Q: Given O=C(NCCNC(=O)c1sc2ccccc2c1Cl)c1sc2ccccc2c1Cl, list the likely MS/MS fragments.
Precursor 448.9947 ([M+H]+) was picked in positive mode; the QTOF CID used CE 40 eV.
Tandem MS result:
# mz,RA
166.9723,48
194.9672,1000
237.0256,73
238.0090,332
239.0173,65
CCS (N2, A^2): 204.7
